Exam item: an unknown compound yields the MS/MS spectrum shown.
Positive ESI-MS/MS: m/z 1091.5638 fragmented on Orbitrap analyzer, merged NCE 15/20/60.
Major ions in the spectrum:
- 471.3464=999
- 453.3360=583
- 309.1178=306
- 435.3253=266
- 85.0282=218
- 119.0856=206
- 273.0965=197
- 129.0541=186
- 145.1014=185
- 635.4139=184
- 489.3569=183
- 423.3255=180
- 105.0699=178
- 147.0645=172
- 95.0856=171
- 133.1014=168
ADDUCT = [M+H]+
PRECURSOR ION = C53H87O23+
FRAGMENTS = 635.4139 C36H59O9+, 309.1178 C12H21O9+, 273.0965 C12H17O7+, 129.0541 C6H9O3+, 85.0282 C4H5O2+
FORMULA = C53H86O23
RDBE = 11
NP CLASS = Terpenoids; Triterpenoids; Oleanane triterpenoids
SMILES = CC1OC(OC2C(OC(=O)C34CCC(C)(C)CC3C3=CCC5C6(C)CC(O)C(OC7OC(CO)C(O)C(O)C7O)C(C)(CO)C6CCC5(C)C3(C)CC4)OC(CO)C(O)C2O)C(O)C(O)C1OC1OCC(O)C(O)C1O
MAIN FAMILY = Polygalaceae
